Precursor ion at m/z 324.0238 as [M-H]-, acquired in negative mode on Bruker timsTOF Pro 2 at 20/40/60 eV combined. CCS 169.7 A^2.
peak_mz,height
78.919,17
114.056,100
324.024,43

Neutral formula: C14H16BrNO3
Assigned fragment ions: 114.056 C5H8NO2-, 78.919 Br-
Degrees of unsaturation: 7
Enter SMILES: O=C(O)C1CCCN1C(=O)CCc1cccc(Br)c1
